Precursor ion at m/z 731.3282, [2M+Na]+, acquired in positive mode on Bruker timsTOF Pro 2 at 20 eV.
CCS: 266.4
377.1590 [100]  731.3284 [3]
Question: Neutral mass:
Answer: 354.1692
Question: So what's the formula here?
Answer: C19H22N4O3
